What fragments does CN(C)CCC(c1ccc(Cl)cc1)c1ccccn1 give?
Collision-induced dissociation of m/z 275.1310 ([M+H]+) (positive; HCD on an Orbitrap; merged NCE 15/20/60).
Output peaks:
mz;RA %;Ion
117.0575;2;C8H7N+
118.0654;6;C8H8N+
125.0155;6;C7H6Cl+
167.0733;55;C12H9N+
180.0813;5;C13H10N+
194.0969;4;C14H12N+
201.0345;8;C12H8ClN+
202.0423;6;C12H9ClN+
230.0737;100;C14H13ClN+
275.1321;7;C16H20ClN2+
